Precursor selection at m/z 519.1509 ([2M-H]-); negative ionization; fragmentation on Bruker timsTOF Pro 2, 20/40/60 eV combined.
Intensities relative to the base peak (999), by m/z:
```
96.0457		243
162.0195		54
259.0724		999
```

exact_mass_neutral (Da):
260.0797
Precursor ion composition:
C26H23N4O8-
MS2 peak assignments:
259.0724 C13H11N2O4-, 162.0195 C8H4NO3-, 96.0457 C5H6NO-
m/z 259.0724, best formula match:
C13H11N2O4-
So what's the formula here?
C13H12N2O4
RDB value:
9
Anyone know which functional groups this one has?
carboxylic acid; amide; benzene ring
Canonical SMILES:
Cc1cc(CC(=O)Nc2cccc(C(=O)O)c2)no1
